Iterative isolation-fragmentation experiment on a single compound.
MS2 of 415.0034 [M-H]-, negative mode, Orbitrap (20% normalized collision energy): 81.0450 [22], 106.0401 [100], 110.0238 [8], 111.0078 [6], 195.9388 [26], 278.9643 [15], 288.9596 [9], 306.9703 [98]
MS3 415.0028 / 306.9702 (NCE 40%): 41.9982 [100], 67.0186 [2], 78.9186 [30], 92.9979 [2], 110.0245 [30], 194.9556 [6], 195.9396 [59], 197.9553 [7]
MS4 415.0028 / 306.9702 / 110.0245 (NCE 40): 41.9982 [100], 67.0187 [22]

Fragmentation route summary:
C17H12BrN4O4-, minus C5H4N2O gives C12H8BrN2O3-
Q: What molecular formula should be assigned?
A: C17H13BrN4O4
Q: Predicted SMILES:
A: Cc1cc(C(=O)NN=Cc2cc(Br)ccc2OC(=O)c2ccco2)n[nH]1
